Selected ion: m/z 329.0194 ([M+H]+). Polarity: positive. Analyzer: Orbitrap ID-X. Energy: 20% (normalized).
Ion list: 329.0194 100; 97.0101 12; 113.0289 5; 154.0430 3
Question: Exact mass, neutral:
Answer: 328.0122
Question: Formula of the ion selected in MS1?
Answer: C11H13N4O2S3+
Question: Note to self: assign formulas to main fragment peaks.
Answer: 113.0289 C5H7NS+; 97.0101 C5H5S+
Question: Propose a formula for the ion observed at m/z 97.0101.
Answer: C5H5S+
Question: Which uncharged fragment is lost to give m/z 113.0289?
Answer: C6H6N3O2S2
Question: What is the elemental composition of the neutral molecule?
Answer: C11H12N4O2S3
Question: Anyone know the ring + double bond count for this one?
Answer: 8
Question: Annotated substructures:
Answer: sulfonamide; thiophene; imidazole
Question: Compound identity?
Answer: 2,6-DIMETHYL-N-[(THIOPHEN-2-YL)METHYL]IMIDAZO[2,1-B][1,3,4]THIADIAZOLE-5-SULFONAMIDE
Question: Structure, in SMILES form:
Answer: Cc1nn2c(S(=O)(=O)NCc3cccs3)c(C)nc2s1
